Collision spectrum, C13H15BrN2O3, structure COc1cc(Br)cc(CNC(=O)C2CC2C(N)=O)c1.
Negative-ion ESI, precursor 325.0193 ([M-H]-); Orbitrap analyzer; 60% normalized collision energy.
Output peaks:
41.9980 231
70.0292 85
78.9182 999
110.0240 58
112.0398 24
138.9641 21
